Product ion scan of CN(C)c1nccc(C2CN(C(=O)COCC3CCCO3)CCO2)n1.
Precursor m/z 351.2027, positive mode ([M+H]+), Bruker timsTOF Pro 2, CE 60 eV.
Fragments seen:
150.103  1.00 <C8H12N3+> / 138.103  0.55 <C7H12N3+> /
166.098  0.47 <C8H12N3O+> / 148.087  0.29 <C8H10N3+> /
152.082  0.27 <C7H10N3O+> / 85.066  0.25 <C5H9O+> /
122.072  0.24 <C6H8N3+> / 124.087  0.24 <C6H10N3+> /
136.088  0.20 <C7H10N3+> / 97.077  0.17 /
67.055  0.17 <C5H7+> / 164.083  0.14 <C8H10N3O+> /
177.114  0.13 <C9H13N4+> / 107.061  0.12 <C6H7N2+> /
135.079  0.10 / 72.045  0.09 <C3H6NO+> /
137.095  0.08 / 162.103  0.08 <C9H12N3+> /
71.061  0.08 / 102.055  0.07 <C4H8NO2+>
CCS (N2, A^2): 175.0
